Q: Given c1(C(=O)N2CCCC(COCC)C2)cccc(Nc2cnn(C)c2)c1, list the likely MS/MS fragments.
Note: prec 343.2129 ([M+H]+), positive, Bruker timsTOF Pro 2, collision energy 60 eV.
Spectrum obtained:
ms2:
  77.039: 11
  91.055: 11
  104.050: 43
  116.051: 23
  117.058: 28
  118.065: 25
  128.050: 32
  129.052: 29
  131.061: 20
  143.067: 20
  144.071: 14
  145.077: 52
  155.061: 100
  157.064: 79
  171.080: 32
  172.087: 30
Ion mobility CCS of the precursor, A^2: 184.9
